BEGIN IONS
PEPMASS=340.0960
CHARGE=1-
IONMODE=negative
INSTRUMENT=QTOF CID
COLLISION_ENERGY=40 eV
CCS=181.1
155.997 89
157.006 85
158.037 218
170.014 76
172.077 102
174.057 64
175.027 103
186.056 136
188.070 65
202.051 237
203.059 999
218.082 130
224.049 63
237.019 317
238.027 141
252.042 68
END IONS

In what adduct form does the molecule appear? [M-H]-
State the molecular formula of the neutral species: C16H20ClNO5
Compound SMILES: CCCOc1c(Cl)cc(C(=O)N2CCCC2C(=O)O)cc1OC
